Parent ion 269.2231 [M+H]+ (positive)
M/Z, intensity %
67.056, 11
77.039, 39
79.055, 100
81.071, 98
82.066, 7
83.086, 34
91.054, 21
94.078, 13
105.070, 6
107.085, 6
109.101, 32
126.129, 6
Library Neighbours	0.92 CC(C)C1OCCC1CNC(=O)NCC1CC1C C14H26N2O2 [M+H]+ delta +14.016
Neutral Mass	268.2151
Formula	C15H28N2O2
Fragments	109.101 C8H13+, 83.086 C6H11+, 81.071 C6H9+, 79.055 C6H7+, 77.039 C6H5+
Smiles	C=CCC(CC)NC(=O)NCC1CCOC1C(C)C
Instrument	Bruker timsTOF Pro 2
Collision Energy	60 eV
Ccs	166.3
